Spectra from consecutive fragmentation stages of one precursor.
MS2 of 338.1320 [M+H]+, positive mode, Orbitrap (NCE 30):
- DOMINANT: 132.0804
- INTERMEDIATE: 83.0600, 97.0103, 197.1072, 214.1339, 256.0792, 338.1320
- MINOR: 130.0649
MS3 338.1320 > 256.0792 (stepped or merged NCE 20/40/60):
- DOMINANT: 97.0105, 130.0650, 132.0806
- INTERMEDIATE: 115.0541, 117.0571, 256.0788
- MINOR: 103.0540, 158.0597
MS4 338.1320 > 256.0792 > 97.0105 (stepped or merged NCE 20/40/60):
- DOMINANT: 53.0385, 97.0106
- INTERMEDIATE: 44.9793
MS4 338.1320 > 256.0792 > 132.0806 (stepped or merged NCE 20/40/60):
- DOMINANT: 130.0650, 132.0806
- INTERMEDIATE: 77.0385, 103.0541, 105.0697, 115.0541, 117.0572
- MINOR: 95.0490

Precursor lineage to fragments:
C19H20N3OS+ -(C4H6N2)-> C15H14NOS+ -(C10H9NO)-> C5H5S+
C19H20N3OS+ -(C4H6N2)-> C15H14NOS+ -(C6H4OS)-> C9H10N+
formula	C19H19N3OS
smiles	Cn1cc(C2CN(C(=O)Cc3cccs3)Cc3ccccc32)cn1
